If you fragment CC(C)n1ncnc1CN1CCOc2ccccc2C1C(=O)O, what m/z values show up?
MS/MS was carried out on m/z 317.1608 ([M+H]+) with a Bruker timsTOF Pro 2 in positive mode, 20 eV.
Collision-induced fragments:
162.0918	5	C10H12NO+
178.0869	10	C10H12NO2+
179.0446	2
206.0817	62	C11H12NO3+
229.1088	3	C12H13N4O+
271.1559	100	C15H19N4O+
317.1623	60	C16H21N4O3+
CCS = 172.1
